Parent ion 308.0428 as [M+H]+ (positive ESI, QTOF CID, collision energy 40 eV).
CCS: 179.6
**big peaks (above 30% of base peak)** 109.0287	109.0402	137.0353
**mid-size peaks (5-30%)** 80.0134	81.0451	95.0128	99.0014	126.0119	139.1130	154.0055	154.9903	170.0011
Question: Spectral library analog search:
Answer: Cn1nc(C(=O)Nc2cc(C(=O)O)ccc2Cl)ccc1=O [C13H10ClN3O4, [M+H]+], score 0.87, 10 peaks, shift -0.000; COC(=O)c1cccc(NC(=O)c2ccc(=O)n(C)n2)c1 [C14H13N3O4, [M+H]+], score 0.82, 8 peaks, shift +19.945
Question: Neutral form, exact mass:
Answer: 307.0360
Question: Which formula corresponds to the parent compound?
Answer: C13H10ClN3O4
Question: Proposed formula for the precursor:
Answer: C13H11ClN3O4+
Question: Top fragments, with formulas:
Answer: 170.0011 C7H5ClNO2+, 137.0353 C6H5N2O2+, 109.0402 C5H5N2O+
Question: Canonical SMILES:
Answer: Cn1nc(C(=O)Nc2cc(Cl)cc(C(=O)O)c2)ccc1=O
